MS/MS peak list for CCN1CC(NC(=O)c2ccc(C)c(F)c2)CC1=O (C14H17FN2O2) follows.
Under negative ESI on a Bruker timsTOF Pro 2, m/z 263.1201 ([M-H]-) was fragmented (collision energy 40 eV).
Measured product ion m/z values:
strong (>30%): 109.0459 [C7H6F-] 114.0347 [C8H4N-] 89.0394 [C7H5-] 134.0401 [C8H5FN-]
medium (5-30%): 152.0531 [C8H7FNO-] 152.0490 132.0468
weak (<5%): 82.0320 135.0384
CCS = 166.2
